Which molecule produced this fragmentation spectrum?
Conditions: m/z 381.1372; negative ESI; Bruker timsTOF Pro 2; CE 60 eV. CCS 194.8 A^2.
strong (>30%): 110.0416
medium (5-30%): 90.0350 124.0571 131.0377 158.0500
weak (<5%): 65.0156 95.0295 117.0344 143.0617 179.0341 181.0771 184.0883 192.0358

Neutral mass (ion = [M-H]-): 381.1372 + 1.0073 = 382.1445 Da.
Formula: C20H19FN4O3, +0.9 ppm, RDBE 13 (one of 114 candidates at 10 ppm).
Peak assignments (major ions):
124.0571 C7H7FN-, loss of C13H11N3O3
110.0416 C6H5FN-, loss of C14H13N3O3
95.0295 C6H4F-, loss of C14H14N4O3
90.0350 C6H4N-, loss of C14H14FN3O3
The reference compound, COc1cn(-c2ccccc2)nc1C(=O)N(C)CC(=O)Nc1cccc(F)c1, has the formula C20H19FN4O3.
